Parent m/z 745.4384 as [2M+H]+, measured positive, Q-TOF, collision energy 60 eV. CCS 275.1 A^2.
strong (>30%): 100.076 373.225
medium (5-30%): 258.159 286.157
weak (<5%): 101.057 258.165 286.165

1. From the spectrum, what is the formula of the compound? C20H28N4O3
2. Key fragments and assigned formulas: 373.225 C20H29N4O3+; 286.157 C16H20N3O2+; 100.076 C5H10NO+
3. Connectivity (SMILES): N#Cc1c2c(n(CC3CCCO3)c1NC(=O)CN1CCOCC1)CCCC2
